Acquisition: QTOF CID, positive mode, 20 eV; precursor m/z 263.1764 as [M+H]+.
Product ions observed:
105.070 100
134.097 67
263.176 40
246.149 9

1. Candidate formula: C15H22N2O2
2. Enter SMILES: Cc1ccccc1CNCC1(C(N)=O)CCOCC1
3. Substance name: 4-({[(2-methylphenyl)methyl]amino}methyl)oxane-4-carboxamide
